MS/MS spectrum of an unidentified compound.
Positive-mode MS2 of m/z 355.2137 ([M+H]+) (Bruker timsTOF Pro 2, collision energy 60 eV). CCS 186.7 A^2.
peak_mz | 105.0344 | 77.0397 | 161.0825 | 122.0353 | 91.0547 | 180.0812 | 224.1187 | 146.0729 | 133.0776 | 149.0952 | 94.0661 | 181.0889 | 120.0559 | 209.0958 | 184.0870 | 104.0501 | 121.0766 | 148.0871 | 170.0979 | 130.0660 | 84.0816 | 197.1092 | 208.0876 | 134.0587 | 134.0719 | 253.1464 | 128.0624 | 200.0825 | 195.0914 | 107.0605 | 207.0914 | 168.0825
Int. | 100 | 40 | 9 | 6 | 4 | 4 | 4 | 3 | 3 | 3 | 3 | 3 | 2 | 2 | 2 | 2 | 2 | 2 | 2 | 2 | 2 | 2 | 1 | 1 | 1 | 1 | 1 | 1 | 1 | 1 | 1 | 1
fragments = 161.0825 C8H9N4+, 105.0344 C7H5O+, 77.0397 C6H5+
diagnostic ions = 105.0344 = benzoyl, 77.0397 = phenyl
formula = C20H26N4O2
rdbe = 10
groups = amide; benzene ring; piperidine; pyrazole
smiles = N(C(=O)c1ccccc1)c1c[nH]nc1C1CCCN(C(=O)C(C)(C)C)C1
